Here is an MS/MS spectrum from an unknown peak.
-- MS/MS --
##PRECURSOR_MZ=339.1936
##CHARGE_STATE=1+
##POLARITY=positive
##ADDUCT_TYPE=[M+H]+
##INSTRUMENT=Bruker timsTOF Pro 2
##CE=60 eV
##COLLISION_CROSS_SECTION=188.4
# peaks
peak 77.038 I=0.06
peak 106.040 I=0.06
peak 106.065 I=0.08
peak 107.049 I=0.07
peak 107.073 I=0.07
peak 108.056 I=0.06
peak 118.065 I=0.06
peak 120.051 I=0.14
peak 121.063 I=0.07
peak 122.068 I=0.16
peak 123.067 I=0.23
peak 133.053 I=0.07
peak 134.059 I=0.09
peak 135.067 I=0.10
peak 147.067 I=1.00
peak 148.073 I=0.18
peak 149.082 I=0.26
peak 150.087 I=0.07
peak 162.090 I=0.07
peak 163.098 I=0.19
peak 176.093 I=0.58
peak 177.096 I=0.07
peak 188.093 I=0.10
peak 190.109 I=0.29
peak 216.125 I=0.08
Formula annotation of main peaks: 190.109 C9H12N5+; 176.093 C8H10N5+; 147.067 C7H7N4+
Calculated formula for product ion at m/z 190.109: C9H12N5+
Which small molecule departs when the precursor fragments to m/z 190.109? C9H11NO
Proposed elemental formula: C18H22N6O
Groups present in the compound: methoxy; aniline nitrogen; benzene ring; piperazine; pyrazole; pyrimidine
Assigned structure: c1(OC)cccc(N2CCN(c3nc(C)nc4c3cnn4C)CC2)c1
